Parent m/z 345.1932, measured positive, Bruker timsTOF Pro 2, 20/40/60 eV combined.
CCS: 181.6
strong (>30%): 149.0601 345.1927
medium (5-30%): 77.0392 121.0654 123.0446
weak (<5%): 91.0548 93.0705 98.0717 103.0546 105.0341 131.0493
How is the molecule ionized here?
[M+H]+
Neutral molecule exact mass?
344.1848
Proposed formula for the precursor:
C18H25N4O3+
List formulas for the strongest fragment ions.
149.0601 C9H9O2+, 123.0446 C7H7O2+, 121.0654 C8H9O+, 105.0341 C7H5O+, 77.0392 C6H5+
Composition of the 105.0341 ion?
C7H5O+
Assign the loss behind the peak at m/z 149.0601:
C9H16N4O
Are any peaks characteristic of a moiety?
91.0548 = benzyl/tropylium, 77.0392 = phenyl
Chemical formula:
C18H24N4O3
What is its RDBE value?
9
Groups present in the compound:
alcohol, tertiary amine, benzene ring, piperidine
Predicted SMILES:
Cn1cnnc1CC1(O)CCCN(Cc2ccc3c(c2)OCCO3)C1
